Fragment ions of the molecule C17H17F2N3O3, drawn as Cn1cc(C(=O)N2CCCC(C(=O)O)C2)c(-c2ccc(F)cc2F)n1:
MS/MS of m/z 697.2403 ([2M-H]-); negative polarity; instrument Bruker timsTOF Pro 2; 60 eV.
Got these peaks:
348.1163 783 C17H16F2N3O3-
284.1202 225 C16H15FN3O-
230.0733 32 C12H9FN3O-
227.0988 70
216.0578 999 C11H7FN3O-
203.0986 423
173.0523 46 C10H6FN2-
CCS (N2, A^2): 255.8
